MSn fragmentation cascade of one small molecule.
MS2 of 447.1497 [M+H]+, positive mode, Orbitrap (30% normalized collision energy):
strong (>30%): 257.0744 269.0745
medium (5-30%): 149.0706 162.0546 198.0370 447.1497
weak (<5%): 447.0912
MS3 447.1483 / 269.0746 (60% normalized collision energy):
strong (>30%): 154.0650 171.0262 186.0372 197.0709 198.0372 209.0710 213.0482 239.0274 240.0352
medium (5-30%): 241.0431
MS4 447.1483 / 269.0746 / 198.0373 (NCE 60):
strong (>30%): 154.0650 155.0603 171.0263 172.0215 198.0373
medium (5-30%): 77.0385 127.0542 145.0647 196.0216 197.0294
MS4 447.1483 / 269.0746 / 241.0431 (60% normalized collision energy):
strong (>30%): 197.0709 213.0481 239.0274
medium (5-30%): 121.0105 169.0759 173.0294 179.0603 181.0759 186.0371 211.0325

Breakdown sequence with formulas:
C24H23N4O3S+, minus C9H10N2O2 gives C15H13N2OS+, minus C3H5NO gives C12H8NS+
C24H23N4O3S+, minus C9H10N2O2 gives C15H13N2OS+, minus C2H4 gives C13H9N2OS+
Formula: C24H22N4O3S
Smiles: CCN1C(=O)c2cccnc2Sc2cc(CNC(=O)c3ccc(NC(C)=O)cc3)ccc21
Name: 4-ACETAMIDO-N-[(6-ETHYL-5-OXO-5,6-DIHYDROPYRIDO[2,3-B][1,5]BENZOTHIAZEPIN-9-YL)METHYL]BENZAMIDE
